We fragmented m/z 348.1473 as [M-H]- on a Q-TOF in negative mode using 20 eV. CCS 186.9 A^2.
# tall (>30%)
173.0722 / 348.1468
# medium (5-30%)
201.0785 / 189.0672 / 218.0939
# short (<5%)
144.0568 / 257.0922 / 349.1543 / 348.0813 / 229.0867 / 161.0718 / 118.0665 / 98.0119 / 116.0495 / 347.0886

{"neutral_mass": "349.1539", "precursor_ion": "C19H18N5O2-", "fragments": "201.0785 C10H9N4O-; 189.0672 C10H9N2O2-; 173.0722 C10H9N2O-", "formula": "C19H19N5O2", "rdbe": "13", "groups": "amide; benzene ring", "smiles": "NC(=O)C(Cc1ccccc1)NC(=O)Cn1cc(-c2ccccc2)nn1"}
